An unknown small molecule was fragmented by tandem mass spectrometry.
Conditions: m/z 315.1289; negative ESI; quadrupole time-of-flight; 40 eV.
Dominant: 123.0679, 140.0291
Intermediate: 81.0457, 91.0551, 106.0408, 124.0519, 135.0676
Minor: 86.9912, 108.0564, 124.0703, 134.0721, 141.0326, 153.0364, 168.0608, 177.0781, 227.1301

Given [M-H]-, one obtains M = 315.1289 + 1.0073 = 316.1362 Da.
42 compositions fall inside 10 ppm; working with C16H20N4OS (+1.2 ppm; RDBE 9).
Candidate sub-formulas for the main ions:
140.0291 C5H6N3S-, loss of C11H13NO
106.0408 C5H4N3-, loss of C11H15NOS
91.0551 C7H7-, loss of C9H12N4OS
86.9912 C3H3OS-, loss of C13H16N4
Give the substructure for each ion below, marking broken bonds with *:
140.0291 *Sc1nc(C)cc(N)n1
106.0408 *c1nc(C)cc(N)n1
91.0551 *Cc1ccccc1
86.9912 *SC(C)C(*)=O
Structure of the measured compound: 2-[(4-amino-6-methylpyrimidin-2-yl)sulfanyl]-N-(2-phenylethyl)propanamide, C16H20N4OS, Cc1cc(N)nc(SC(C)C(=O)NCCc2ccccc2)n1.
